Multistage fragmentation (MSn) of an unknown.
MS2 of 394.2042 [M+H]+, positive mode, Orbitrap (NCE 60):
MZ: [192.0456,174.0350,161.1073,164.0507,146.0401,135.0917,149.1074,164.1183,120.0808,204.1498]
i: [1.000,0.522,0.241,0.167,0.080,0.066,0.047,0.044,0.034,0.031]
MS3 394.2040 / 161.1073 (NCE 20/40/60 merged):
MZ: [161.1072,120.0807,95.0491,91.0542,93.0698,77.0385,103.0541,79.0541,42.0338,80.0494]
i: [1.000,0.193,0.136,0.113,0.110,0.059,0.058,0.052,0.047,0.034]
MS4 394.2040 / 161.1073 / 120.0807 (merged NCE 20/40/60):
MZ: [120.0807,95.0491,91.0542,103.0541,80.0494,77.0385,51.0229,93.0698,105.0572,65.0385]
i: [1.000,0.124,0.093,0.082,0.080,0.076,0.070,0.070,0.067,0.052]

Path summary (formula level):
C22H25FN5O+, minus C12H12FN3O gives C10H13N2+, minus C2H3N gives C8H10N+
FORMULA: C22H24FN5O
SMILES: Cc1nc(C2CCN(C(=O)c3cc(F)cc4cccnc34)CC2)c2n1CCNC2
